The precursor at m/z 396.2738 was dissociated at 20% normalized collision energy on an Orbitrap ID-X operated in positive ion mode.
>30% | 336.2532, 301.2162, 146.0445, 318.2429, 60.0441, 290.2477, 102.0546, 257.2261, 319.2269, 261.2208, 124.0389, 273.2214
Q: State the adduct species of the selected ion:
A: [M+H-2H2O]+
Q: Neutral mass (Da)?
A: 431.2883
Q: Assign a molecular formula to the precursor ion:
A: C22H38NO5+
Q: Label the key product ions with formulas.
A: 336.2532 C20H34NO3+, 318.2429 C20H32NO2+, 301.2162 C20H29O2+, 146.0445 C5H8NO4+, 60.0441 C2H6NO+
Q: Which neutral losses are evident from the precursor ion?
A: C2H4O2 (acetic acid) to 336.2532
Q: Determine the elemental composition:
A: C22H41NO7
Q: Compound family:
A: Fatty acids and conjugates
Q: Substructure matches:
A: carboxylic acid; ester; alcohol; primary amine
Q: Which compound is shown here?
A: Fumifungin
Q: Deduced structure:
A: CCCCCCC(O)CCCCCCC=CC(O)C(OC(C)=O)C(O)C(N)C(=O)O
